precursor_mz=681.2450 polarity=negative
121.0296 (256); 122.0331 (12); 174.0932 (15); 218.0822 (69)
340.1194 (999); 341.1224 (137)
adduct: [2M-H]-
neutral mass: 341.1263
formula: C19H19NO5
groups: carboxylic acid; amide; phenol; benzene ring
smiles: O=C(O)c1ccccc1CCC(=O)N1CCOc2cc(O)ccc2C1
instrument: Bruker timsTOF Pro 2
collision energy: 20/40/60 eV combined
ccs: 242.9
